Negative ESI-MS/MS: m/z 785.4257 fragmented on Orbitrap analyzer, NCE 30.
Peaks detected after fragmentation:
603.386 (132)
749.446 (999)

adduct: [M+Cl]-
formula: C41H66O12
fragments: 749.446 C41H65O12-
class: Triterpenoids
np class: Terpenoids > Triterpenoids
smiles: CC1OC(OC2C(OC3CCC4(C)C(CCC5(C)C4CC=C4C6CC(C)(C)CCC6(C(=O)O)CCC45C)C3(C)CO)OCC(O)C2O)C(O)C(O)C1O
name: alpha-Hederin
reported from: Hedera helix, Kalopanax septemlobus and 25 more
